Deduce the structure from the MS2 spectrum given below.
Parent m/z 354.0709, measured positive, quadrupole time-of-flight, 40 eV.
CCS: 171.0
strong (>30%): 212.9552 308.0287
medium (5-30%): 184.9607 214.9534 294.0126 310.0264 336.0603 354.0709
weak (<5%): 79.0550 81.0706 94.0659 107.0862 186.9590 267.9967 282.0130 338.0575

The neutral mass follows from [M+H]+ as 354.0709 - 1.0073 = 353.0636 Da.
Allowing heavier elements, C16H20BrNO3 fits at +2.7 ppm (RDBE 7).
Consistent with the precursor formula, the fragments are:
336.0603 C16H19BrNO2+, loss of water (H2O)
308.0287 C14H15BrNO2+, loss of C2H6O
294.0126 C13H13BrNO2+, loss of C3H8O
212.9552 C8H6BrO2+, loss of C8H15NO
184.9607 C7H6BrO+, loss of C9H15NO2
What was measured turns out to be CC1C(O)CC2CCC1N2Cc1ccc(C(=O)O)cc1Br, i.e. C16H20BrNO3.
